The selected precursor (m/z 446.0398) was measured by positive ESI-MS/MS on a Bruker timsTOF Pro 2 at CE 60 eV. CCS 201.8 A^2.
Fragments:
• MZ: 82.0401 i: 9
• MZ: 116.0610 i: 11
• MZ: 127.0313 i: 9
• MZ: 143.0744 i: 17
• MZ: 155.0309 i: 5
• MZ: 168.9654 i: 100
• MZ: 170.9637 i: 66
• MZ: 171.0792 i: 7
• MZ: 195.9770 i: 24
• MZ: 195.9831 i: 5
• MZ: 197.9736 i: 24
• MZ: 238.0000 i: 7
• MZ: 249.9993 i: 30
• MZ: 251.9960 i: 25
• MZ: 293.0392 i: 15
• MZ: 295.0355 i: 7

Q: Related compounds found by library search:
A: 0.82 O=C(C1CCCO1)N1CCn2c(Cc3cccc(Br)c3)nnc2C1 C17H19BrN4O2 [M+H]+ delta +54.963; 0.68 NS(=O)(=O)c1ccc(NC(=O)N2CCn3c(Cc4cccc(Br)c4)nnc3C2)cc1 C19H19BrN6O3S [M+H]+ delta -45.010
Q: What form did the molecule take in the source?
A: [M+H]+
Q: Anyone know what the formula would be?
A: C19H17BrClN5O
Q: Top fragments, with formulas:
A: 293.0392 C12H14BrN4+, 168.9654 C7H6Br+, 82.0401 C3H4N3+
Q: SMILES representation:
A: O=C(Nc1ccc(Cl)cc1)N1CCn2c(Cc3cccc(Br)c3)nnc2C1
